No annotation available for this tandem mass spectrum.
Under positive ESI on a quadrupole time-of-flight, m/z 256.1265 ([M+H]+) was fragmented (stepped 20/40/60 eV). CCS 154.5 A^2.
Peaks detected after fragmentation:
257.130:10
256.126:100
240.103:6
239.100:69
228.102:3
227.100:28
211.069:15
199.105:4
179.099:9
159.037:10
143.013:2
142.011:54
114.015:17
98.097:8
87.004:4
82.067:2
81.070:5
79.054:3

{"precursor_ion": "C12H16F2N3O+", "formula": "C12H15F2N3O", "rdbe": "6", "smiles": "CC1(C)NCCC1NC(=O)c1c(F)cncc1F", "name": "N-(2,2-dimethylpyrrolidin-3-yl)-3,5-difluoropyridine-4-carboxamide"}
